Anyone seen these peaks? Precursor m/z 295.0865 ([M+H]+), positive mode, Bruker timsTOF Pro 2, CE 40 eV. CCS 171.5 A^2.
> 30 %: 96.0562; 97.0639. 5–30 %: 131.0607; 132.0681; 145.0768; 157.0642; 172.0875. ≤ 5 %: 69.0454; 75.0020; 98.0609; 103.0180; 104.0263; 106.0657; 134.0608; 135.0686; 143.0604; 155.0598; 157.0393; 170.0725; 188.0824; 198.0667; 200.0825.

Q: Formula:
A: C12H14N4O3S
Q: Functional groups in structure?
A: amide, sulfonamide, benzene ring, pyrazole
Q: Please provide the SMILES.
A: CNC(=O)c1ccc(S(=O)(=O)Nc2ccn(C)n2)cc1
Q: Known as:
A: N-methyl-4-[(1-methyl-1H-pyrazol-3-yl)sulfamoyl]benzamide
